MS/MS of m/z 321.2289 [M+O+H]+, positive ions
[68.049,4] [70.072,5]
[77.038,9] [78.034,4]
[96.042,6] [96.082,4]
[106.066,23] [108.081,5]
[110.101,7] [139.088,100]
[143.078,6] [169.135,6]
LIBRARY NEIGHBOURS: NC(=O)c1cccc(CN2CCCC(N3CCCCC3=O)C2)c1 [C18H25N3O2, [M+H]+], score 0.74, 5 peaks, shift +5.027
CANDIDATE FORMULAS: C17H28N4O (+1.3 ppm), C14H29FN4O2 (-2.5 ppm), C17H36S2 (+2.8 ppm), C15H33N2O2P (-4.1 ppm), C16H33ClN2O (-4.7 ppm); 8 CHNOPSFCl formulas within 10 ppm
FORMULA: C17H28N4O
PRECURSOR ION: C17H29N4O2+
FRAGMENTS: 139.088 C7H11N2O+; 106.066 C7H8N+; 77.038 C6H5+
SMILES: C(=O)(NC1CCN(CCC)CC1)N(C)C(C)c1cccnc1
INSTRUMENT: Bruker timsTOF Pro 2
COLLISION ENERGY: 60 eV
CCS: 180.6
